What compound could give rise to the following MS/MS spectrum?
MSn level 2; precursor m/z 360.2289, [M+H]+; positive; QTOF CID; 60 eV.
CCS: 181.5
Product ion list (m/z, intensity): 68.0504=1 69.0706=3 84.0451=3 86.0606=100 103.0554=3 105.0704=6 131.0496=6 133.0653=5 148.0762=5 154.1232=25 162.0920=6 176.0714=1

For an [M+H]+ ion, the uncharged species has mass 360.2289 - 1.0073 = 359.2216 Da.
How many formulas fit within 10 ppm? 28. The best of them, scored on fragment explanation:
C20H29N3O3 +2.0 ppm, 95%
C14H30N7O2P +4.9 ppm, 93%
C25H29NO -9.2 ppm, 95%
C16H25N9O +9.5 ppm, 95%
Product-ion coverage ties C20H29N3O3 with C25H29NO; formula assigned as C20H29N3O3 (+2.0 ppm, RDBE 8).
Sub-formulas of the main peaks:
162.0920 C10H12NO+, loss of C10H18N2O2
154.1232 C9H16NO+, loss of C11H14N2O2
148.0762 C9H10NO+, loss of C11H20N2O2
133.0653 C9H9O+, loss of C11H21N3O2
131.0496 C9H7O+, loss of C11H23N3O2
105.0704 C8H9+, loss of C12H21N3O3
86.0606 C4H8NO+, loss of C16H22N2O2
Here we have 4-cyclopentyl-N-{2-[3-(methylcarbamoyl)phenyl]ethyl}morpholine-3-carboxamide, C20H29N3O3, whose SMILES is CNC(=O)c1cccc(CCNC(=O)C2COCCN2C2CCCC2)c1.
